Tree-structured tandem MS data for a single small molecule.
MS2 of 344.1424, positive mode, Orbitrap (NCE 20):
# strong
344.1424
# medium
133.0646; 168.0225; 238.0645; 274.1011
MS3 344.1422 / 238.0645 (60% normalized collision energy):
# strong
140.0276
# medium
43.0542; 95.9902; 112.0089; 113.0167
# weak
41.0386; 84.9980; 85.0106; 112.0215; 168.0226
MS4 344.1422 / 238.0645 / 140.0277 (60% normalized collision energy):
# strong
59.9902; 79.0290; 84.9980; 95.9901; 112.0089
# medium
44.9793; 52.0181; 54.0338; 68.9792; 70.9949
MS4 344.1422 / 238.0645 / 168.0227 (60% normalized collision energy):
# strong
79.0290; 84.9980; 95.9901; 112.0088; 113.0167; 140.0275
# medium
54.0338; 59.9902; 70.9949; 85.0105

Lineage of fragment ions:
C18H22N3O2S+, minus C8H10 gives C10H12N3O2S+, minus C5H6O2 gives C5H6N3S+
C18H22N3O2S+, minus C8H10 gives C10H12N3O2S+, minus C4H6O gives C6H6N3OS+
ADDUCT	[M+H]+
FORMULA	C18H21N3O2S
SMILES	Cc1ccc(C(=O)CSc2ccc(NC(=O)C(C)C)nn2)c(C)c1
